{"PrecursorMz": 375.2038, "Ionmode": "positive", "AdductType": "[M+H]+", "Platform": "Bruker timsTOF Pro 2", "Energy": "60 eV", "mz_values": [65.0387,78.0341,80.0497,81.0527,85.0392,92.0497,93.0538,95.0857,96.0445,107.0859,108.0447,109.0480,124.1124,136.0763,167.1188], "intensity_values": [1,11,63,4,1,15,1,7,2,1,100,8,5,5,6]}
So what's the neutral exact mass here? 374.1954
Neutral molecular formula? C19H26N4O4
Candidate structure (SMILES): N1(CC(=O)NCc2cccnc2OCC)C(=O)NC2(CCCCC2C)C1=O
